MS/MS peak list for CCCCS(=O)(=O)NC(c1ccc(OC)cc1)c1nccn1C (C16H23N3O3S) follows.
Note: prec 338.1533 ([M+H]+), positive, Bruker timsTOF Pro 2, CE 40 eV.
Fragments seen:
strong (>30%): 170.0844 186.0793 201.1028
medium (5-30%): 157.0764 158.0841
weak (<5%): 160.0760 185.0718
Collision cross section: 180.5
